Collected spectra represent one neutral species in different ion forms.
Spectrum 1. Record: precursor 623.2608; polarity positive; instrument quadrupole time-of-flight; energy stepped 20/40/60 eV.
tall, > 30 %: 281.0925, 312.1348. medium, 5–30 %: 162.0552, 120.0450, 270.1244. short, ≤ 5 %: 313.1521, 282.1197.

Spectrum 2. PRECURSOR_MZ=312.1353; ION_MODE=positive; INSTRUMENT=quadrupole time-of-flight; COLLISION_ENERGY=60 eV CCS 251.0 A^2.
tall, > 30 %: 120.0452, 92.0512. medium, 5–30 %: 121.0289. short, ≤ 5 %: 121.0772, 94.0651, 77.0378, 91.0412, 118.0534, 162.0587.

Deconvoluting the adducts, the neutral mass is 311.1268 from 623.2608 as [2M+H]+, 311.1280 from 312.1353 as [M+H]+.
FORMULA	C17H17N3O3
FRAGMENTS	from the [2M+H]+ precursor, 312.1348 C17H18N3O3+, 281.0925 C16H13N2O3+, 270.1244 C15H16N3O2+, 162.0552 C9H8NO2+, 120.0450 C7H6NO+
SMILES	c1(C(=O)NC)ccc(NC(=O)c2ccc(NC(C)=O)cc2)cc1
NAME	4-(4-acetamidobenzamido)-N-methylbenzamide
